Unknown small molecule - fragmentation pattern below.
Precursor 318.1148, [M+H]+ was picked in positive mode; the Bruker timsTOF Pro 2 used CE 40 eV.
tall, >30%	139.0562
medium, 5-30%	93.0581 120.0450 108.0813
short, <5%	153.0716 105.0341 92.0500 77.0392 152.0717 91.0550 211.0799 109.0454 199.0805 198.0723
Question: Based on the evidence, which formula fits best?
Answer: C17H16FNO4
Question: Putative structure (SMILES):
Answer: COC(=O)c1ccc(NC(=O)Cc2ccc(OC)c(F)c2)cc1
Question: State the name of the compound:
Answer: methyl 4-[2-(3-fluoro-4-methoxyphenyl)acetamido]benzoate
